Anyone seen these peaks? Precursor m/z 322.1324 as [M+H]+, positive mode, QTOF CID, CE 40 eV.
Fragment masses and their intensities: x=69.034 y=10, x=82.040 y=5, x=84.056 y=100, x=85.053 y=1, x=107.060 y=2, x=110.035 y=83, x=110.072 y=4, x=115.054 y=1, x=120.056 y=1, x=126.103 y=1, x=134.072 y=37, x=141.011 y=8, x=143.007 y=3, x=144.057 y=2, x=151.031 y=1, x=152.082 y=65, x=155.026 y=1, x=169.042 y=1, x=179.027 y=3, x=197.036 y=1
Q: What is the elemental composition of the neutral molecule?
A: C16H20ClN3O2
Q: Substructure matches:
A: amide; benzene ring; pyrazole; aryl chloride
Q: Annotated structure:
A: n1ccc(NC(=O)CCCOc2ccc(Cl)cc2)n1C(C)C
